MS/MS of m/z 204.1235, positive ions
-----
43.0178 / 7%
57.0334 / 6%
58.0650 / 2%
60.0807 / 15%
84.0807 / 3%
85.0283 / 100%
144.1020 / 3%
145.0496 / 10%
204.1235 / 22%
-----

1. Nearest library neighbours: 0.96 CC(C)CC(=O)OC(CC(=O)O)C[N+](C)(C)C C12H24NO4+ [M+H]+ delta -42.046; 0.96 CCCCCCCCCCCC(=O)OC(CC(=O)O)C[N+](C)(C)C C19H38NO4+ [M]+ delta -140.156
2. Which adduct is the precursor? [M]+
3. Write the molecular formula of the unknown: C9H18NO4+
4. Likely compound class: Fatty Acyls / Fatty acid esters
5. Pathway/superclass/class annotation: Fatty acids / Fatty esters
6. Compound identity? Acetyl-L-carnitine
7. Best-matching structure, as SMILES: CC(=O)OC(CC(=O)O)C[N+](C)(C)C
8. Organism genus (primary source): Homo
9. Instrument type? Orbitrap ID-X
10. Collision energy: merged NCE 20/30/60
